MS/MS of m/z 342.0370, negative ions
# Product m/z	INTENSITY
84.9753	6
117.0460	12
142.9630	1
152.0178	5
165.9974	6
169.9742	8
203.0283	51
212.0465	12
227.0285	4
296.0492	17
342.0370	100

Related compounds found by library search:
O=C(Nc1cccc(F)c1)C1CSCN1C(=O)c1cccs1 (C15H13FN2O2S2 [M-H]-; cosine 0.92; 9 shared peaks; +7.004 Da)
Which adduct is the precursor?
[M-H]-
Which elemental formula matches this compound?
C16H13N3O2S2
Total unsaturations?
12
Resolved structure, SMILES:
N#Cc1ccc(NC(=O)C2CSCN2C(=O)c2cccs2)cc1
Instrument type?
Bruker timsTOF Pro 2
Energy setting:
20 eV
CCS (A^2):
180.5
